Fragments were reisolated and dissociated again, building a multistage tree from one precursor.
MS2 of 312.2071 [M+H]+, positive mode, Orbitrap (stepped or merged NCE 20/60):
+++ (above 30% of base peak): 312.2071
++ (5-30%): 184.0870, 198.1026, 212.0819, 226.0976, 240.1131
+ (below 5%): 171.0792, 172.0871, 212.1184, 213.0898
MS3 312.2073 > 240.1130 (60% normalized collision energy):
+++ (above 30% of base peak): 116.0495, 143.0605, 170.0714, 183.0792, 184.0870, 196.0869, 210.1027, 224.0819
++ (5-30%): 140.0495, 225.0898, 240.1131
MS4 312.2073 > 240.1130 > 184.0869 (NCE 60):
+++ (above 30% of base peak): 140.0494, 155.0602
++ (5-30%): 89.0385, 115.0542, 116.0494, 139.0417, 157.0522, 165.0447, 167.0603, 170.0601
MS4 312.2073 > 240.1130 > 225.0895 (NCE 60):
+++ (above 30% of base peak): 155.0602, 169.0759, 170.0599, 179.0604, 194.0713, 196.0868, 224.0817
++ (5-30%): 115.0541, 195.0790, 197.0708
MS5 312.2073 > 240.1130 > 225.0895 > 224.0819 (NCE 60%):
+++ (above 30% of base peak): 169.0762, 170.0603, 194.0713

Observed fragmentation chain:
C19H26N3O+ -(C5H12)-> C14H14N3O+ -(C3H4O)-> C11H10N3+
C19H26N3O+ -(C5H12)-> C14H14N3O+ -(CH3)-> C13H11N3O+ -(H)-> C13H10N3O+
Top-ranked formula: C19H25N3O
Structural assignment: CCCCCc1nc(N)c(C#N)c(-c2ccco2)c1CCCC
